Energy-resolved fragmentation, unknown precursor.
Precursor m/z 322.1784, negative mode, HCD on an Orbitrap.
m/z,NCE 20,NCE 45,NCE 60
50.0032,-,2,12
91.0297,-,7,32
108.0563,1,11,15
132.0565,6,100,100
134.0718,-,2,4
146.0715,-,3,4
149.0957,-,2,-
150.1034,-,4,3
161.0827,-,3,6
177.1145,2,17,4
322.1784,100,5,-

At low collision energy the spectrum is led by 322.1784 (C17H20N7-); at high energy, 132.0565 (C7H6N3-) takes over.
Q: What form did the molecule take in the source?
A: [M-H]-
Q: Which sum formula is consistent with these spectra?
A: C17H21N7
Q: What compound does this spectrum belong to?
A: 2-methyl-6-[6-methyl-8-(5-methyl-4H-1,2,4-triazol-3-yl)-2,6-diazaspiro[3.4]octan-2-yl]pyridine-3-carbonitrile
Q: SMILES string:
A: Cc1nc(C2CN(C)CC23CN(c2ccc(C#N)c(C)n2)C3)n[nH]1
